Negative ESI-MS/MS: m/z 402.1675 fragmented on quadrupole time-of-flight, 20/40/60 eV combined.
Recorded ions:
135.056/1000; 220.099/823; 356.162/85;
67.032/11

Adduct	[M+HCOO]-
Formula	C19H23N3O4
Precursor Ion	C20H24N3O6-
Groups	amide, alcohol, benzene ring, pyrazole
Smiles	C1(O)CC(NC(=O)c2ccc(OC3CCOCC3)cc2)C1n1cccn1
Name	N-[(1S,2R,3R)-3-hydroxy-2-(1H-pyrazol-1-yl)cyclobutyl]-4-(oxan-4-yloxy)benzamide
